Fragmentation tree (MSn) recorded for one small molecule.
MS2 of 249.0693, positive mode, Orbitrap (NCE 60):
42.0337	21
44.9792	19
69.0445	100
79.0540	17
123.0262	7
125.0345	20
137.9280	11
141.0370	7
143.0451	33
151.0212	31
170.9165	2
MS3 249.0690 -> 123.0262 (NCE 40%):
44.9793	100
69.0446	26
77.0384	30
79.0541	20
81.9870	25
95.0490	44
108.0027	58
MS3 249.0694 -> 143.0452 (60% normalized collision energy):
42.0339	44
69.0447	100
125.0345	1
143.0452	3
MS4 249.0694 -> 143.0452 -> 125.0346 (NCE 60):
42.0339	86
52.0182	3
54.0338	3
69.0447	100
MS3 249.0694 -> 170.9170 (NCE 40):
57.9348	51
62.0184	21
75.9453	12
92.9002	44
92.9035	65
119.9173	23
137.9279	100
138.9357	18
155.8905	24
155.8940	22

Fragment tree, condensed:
C12H13N2O2S+ -(C5H6N2O2)-> C7H7S+
{"adduct": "[M+H]+", "formula": "C12H12N2O2S", "smiles": "CSc1ccc(C(=O)c2[nH]c(=O)[nH]c2C)cc1", "name": "Enoximone"}
